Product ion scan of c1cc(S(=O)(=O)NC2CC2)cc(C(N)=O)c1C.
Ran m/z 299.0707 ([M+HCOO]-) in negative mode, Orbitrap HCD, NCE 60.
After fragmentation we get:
41.998,100 CNO-
44.998,23
63.962,37 O2S-
64.970,17 HO2S-
81.975,2
120.012,9 C3H6NO2S-
133.052,3 C8H7NO-
134.060,29 C8H8NO-
155.016,9 C7H7O2S-
198.022,4 C8H8NO3S-
